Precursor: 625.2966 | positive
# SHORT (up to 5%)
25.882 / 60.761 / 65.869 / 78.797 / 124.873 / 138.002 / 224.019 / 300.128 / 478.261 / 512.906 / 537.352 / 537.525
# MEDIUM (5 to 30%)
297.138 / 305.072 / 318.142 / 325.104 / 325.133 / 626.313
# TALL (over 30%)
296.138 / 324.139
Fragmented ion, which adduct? [2M+Na]+. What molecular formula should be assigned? C15H19N5O2. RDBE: 9. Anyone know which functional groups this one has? amide; benzene ring; morpholine. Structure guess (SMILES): CC1CN(C(=O)Cc2ccc(-n3cnnn3)cc2)C(C)CO1. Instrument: Bruker timsTOF Pro 2. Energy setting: 40 eV. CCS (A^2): 238.7.
